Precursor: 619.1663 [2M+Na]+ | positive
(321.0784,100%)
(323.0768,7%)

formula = C15H14N4OS
fragments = 321.0784 C15H14N4NaOS+
instrument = Bruker timsTOF Pro 2
collision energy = 20/40/60 eV combined
ccs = 240.7
